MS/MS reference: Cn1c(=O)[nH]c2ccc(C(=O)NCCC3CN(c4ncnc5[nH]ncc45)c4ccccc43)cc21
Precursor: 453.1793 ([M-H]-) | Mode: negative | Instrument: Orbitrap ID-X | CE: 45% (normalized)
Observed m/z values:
41.9981 29
65.0140 6
119.0357 5
134.0468 5
147.0558 78
190.0615 89
216.0771 16
247.0856 9
250.1093 12
262.1090 100
279.1358 60
308.0898 12
